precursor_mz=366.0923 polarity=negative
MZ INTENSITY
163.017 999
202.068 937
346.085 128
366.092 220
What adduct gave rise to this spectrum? [M-H]-
Composition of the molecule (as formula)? C17H14BF4NO3
What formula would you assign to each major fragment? 346.085 C17H12BF3NO3-
Ring/double-bond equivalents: 10
Any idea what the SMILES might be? CC1(C)OB(O)c2cc(NC(=O)c3ccc(F)cc3C(F)(F)F)ccc21
So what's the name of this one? Acoziborole
Instrument: Orbitrap ID-X
Energy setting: NCE 30
